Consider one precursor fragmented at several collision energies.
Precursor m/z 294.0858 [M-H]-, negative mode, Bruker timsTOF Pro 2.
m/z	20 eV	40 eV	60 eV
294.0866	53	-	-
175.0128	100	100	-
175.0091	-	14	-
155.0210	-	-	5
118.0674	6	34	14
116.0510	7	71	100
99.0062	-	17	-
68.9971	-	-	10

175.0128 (C6H2F3N2O-) is most intense at low collision energy but is overtaken by 116.0510 (C8H6N-) at high collision energy.
- Propose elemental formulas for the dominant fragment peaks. 175.0128 C6H2F3N2O-, 116.0510 C8H6N-
- Molecular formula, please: C14H12F3N3O
- Title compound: 1-(2,3-dihydro-1H-indol-1-yl)-2-[3-(trifluoromethyl)-1H-pyrazol-1-yl]ethan-1-one
- Which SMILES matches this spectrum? O=C(Cn1ccc(C(F)(F)F)n1)N1CCc2ccccc21
